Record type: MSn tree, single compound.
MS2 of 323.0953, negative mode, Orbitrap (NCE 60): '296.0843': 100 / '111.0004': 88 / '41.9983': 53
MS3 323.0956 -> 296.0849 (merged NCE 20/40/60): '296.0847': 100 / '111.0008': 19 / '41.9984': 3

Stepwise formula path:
C19H16ClN2O- -(CHN)-> C18H15ClNO-
- Ion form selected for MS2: [M-H]-
- Molecular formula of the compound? C19H17ClN2O
- Identify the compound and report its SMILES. N(C(=O)c1ccc(Cl)cc1)c1ccc(C2(C#N)CCCC2)cc1
